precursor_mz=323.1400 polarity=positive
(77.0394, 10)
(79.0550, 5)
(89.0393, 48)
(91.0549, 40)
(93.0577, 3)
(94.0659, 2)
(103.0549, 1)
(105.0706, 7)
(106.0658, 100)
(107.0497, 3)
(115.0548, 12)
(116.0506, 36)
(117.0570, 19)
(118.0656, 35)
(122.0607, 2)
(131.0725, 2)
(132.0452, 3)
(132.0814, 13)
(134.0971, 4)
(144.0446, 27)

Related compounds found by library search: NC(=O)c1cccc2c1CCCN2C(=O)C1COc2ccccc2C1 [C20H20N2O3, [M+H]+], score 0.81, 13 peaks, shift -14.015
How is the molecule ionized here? [M+H]+
Candidate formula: C19H18N2O3
Tentative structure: C(c1ccc(NC(=O)c2cc3ccccc3[nH]2)cc1)C(C)C(=O)O
Instrument: Bruker timsTOF Pro 2
CE: 60 eV
Collision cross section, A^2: 175.5
